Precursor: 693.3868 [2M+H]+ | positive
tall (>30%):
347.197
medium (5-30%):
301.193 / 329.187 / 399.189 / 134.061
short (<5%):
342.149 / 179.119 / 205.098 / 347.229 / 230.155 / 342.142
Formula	C19H26N2O4
Precursor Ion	C38H53N4O8+
Fragments	347.197 C19H27N2O4+, 329.187 C19H25N2O3+, 301.193 C18H25N2O2+
Rdbe	8
Smiles	CCNC(=O)c1ccc(NC(=O)CC2(C(=O)O)CCCCC2)c(C)c1
Instrument	Bruker timsTOF Pro 2
Collision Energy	stepped 20/40/60 eV
Ccs	254.4
